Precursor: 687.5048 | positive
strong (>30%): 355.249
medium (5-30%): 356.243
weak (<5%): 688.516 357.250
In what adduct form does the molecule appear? [2M+Na]+
Q: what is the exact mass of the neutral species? 332.2576
Predicted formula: C19H32N4O
Instrument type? Bruker timsTOF Pro 2
Which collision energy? 20 eV
Collision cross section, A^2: 273.7
